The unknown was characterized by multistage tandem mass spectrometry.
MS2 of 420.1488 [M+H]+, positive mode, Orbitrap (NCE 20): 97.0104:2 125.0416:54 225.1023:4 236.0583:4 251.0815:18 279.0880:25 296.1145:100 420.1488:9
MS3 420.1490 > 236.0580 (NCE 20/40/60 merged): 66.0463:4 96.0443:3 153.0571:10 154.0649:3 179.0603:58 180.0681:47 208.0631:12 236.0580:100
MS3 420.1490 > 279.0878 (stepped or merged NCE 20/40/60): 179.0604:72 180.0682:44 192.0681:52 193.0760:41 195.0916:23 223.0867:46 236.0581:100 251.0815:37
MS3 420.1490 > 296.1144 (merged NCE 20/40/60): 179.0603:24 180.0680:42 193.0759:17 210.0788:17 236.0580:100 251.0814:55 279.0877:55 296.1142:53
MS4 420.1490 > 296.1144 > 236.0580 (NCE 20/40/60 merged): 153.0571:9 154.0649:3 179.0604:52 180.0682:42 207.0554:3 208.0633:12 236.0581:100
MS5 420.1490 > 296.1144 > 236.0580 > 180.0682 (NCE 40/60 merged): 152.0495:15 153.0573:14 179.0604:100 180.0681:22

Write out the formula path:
C22H22N5O2S+ -(C7H11NS)-> C15H11N4O2+
C22H22N5O2S+ -(C7H8S)-> C15H14N5O2+
FORMULA	C22H21N5O2S
SMILES	CCC(NC(=O)c1nnn(-c2ccccc2OC)c1-c1ccccn1)c1cccs1
